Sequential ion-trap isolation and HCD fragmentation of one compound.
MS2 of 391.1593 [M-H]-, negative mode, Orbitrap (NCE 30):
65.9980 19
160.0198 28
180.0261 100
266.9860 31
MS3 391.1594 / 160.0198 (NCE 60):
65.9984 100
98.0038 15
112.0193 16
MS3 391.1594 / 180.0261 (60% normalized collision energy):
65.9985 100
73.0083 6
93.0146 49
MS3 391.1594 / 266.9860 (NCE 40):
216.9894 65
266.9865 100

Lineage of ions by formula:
C19H21F2N4O3-, minus C10H17N3O2 gives C9H4F2NO-
1. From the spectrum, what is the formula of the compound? C19H22F2N4O3
2. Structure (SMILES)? CC(C)C(=O)N1CCN(C(=O)NCc2cc(-c3ccc(F)cc3F)on2)CC1
